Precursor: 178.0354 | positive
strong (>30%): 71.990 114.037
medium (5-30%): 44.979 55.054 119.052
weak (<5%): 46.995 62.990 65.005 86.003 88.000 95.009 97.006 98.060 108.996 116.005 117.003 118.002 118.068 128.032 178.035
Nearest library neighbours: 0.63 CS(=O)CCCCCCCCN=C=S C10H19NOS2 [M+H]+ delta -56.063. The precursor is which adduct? [M+H]+. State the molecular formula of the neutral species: C6H11NOS2. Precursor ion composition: C6H12NOS2+. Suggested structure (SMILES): C[S+]([O-])CCCCN=C=S. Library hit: 4-Methylsulfinylbutyl isothiocyanate. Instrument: Orbitrap ID-X, MSn scans merged into one pseudo-MS2. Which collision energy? stepped or merged NCE 15/20/40/60.
